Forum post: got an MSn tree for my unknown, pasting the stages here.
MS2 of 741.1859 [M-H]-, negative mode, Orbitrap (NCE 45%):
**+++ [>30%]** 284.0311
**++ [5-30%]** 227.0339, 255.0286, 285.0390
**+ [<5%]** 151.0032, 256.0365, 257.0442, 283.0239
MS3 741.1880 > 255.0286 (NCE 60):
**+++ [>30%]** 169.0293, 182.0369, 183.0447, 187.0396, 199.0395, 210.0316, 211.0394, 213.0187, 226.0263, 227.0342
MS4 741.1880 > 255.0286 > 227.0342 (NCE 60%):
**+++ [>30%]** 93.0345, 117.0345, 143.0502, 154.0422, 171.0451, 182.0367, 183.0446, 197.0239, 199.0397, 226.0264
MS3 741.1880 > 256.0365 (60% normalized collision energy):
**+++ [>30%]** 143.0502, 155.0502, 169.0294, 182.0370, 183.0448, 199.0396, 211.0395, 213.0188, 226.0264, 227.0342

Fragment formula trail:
C32H37O20- -(C18H30O15)-> C14H7O5- -(CO)-> C13H7O4-
C32H37O20- -(C18H29O15)-> C14H8O5-
Assigned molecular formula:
C32H38O20
SMILES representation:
O=c1c(OC2OC(CO)C(O)C(OC3OC(CO)C(O)C(O)C3OC3OCC(O)C(O)C3O)C2O)c(-c2ccc(O)cc2)oc2cc(O)cc(O)c12
